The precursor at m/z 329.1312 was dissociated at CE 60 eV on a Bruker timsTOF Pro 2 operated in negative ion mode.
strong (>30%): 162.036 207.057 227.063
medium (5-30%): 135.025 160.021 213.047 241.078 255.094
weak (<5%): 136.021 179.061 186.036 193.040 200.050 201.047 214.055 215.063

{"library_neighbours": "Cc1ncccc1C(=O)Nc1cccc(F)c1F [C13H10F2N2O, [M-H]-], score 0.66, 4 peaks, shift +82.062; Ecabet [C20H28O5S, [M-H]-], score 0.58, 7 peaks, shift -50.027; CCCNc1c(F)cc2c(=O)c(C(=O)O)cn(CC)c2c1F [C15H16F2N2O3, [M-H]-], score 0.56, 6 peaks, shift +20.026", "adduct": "[M-H]-", "candidate_formulas": "C18H19FN2O3 (+1.5 ppm), C14H28Cl2O4 (+6.1 ppm), C26H18 (-7.2 ppm), C11H24F2N4OS2 (+7.6 ppm), C14H15FN8O (+9.7 ppm); 57 CHNOPSFCl formulas within 10 ppm", "formula": "C18H19FN2O3", "fragments": "255.094 C15H12FN2O-, 241.078 C14H10FN2O-, 227.063 C13H8FN2O-, 213.047 C12H6FN2O-, 135.025 C8H4FO-", "smiles": "CCOc1ccc(C=Cc2ncc(C(=O)O)c(C(C)C)n2)cc1F"}
